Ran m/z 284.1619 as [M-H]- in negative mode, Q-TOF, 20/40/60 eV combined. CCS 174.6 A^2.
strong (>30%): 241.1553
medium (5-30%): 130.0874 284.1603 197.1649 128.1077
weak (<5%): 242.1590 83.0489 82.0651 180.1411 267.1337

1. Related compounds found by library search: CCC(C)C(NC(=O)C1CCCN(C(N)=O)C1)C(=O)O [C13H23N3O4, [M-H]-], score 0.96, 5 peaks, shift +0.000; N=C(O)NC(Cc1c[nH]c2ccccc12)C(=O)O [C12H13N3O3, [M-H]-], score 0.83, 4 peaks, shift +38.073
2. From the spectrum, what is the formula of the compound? C13H23N3O4
3. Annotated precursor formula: C13H22N3O4-
4. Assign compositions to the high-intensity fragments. 241.1553 C12H21N2O3-; 197.1649 C11H21N2O-; 130.0874 C6H12NO2-
5. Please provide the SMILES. CC(C)CC(NC(=O)C1CCCN(C(N)=O)C1)C(=O)O
